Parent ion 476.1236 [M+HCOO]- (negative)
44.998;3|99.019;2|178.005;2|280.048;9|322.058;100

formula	C21H22ClN3O5
fragments	44.998 CHO2-
smiles	O=C(CNC(=O)OCc1ccccc1)NCCN1Cc2cc(Cl)ccc2OCC1=O
instrument	Orbitrap ID-X
collision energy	NCE 20%
